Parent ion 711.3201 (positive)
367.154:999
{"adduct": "[2M+Na]+", "formula": "C18H21FN4O2", "fragments": "367.154 C18H21FN4NaO2+", "instrument": "Bruker timsTOF Pro 2", "collision_energy": "20 eV", "ccs": "276.6"}
